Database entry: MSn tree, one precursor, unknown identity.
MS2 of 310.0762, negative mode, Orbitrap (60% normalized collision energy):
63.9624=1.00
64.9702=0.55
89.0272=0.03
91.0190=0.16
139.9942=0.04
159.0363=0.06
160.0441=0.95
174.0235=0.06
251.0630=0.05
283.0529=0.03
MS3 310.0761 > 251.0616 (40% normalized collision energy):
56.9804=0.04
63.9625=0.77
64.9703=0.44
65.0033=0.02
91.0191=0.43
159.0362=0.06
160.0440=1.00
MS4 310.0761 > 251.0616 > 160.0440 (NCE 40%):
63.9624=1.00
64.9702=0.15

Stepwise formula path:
C14H16NO5S- -(C2H3O2)-> C12H13NO3S- -(C6H3O)-> C6H10NO2S-
adduct	[M-H]-
formula	C14H17NO5S
smiles	N(C1CC=CCC1)S(=O)(=O)c1ccc(C(=O)O)cc1OC
name	4-[(cyclohex-3-en-1-yl)sulfamoyl]-3-methoxybenzoic acid
